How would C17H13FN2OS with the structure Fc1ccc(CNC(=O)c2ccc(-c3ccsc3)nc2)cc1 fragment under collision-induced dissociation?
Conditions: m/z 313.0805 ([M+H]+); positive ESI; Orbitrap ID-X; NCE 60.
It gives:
large [over 30%]: 109.0447 161.0293 162.0371 190.0321
medium [5 to 30%]: 96.0442 135.0262 178.0321 193.0193 205.0431 215.0275 217.0431 313.0806
